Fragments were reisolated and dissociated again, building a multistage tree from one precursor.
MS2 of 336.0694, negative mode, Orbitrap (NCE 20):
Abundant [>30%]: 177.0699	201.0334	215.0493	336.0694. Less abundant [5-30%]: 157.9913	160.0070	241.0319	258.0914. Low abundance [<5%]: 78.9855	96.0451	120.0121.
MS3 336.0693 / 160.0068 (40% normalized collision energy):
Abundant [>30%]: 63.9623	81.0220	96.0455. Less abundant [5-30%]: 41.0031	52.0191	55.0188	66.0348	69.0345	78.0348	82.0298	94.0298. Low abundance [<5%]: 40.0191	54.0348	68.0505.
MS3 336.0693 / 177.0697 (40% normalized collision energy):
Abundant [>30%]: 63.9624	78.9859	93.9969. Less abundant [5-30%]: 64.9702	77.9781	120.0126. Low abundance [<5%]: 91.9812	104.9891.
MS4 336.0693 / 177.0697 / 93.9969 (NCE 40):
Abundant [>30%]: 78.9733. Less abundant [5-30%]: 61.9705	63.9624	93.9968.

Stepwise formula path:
C11H18N3O5S2-, minus C6H12N2O2S gives C5H6NO3S-
C11H18N3O5S2-, minus C5H5NO3S gives C6H13N2O2S-, minus C5H9N gives CH4NO2S-
adduct	[M-H]-
formula	C11H19N3O5S2
smiles	Cc1cc(CS(=O)(=O)N2CCN(S(C)(=O)=O)C(C)C2)on1
